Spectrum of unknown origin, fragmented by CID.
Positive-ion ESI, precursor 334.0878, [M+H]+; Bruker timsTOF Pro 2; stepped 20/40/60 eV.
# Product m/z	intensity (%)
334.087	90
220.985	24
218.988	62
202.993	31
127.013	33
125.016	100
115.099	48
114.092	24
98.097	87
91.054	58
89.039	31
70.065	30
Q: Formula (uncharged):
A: C14H20ClNO4S
Q: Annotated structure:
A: COc1cc(C)c(Cl)cc1S(=O)(=O)N1CC(C)OC(C)C1
